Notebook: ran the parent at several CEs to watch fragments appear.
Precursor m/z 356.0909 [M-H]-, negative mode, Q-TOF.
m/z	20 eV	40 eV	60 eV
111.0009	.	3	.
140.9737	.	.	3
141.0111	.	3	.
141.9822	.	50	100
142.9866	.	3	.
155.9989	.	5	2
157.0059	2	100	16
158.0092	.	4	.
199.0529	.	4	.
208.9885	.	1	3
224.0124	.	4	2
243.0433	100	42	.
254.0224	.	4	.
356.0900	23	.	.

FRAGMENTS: 157.0059 C7H6ClO2-
FORMULA: C16H20ClNO6
SMILES: CCCOc1c(Cl)cc(C(=O)N2CCOCC2C(=O)O)cc1OC
